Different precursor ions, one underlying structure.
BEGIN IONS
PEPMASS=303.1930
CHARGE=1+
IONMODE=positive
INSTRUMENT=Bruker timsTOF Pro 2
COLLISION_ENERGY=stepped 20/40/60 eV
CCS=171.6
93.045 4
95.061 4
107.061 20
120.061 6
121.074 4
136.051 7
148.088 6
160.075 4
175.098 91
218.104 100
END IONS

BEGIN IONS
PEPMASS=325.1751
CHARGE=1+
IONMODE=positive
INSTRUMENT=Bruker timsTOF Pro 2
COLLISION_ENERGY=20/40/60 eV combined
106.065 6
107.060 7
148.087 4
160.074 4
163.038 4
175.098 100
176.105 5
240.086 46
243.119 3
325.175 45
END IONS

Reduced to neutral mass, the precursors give 302.1857 from 303.1930 as [M+H]+, 302.1859 from 325.1751 as [M+Na]+.
Q: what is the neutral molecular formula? C15H22N6O. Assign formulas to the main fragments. from the [M+H]+ precursor, 218.104 C10H12N5O+, 175.098 C9H11N4+, 136.051 C6H6N3O+, 107.061 C6H7N2+, 95.061 C5H7N2+. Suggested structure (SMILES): Cn1ccnc1C(NC(=O)N1CCCCC1)c1nccn1C.
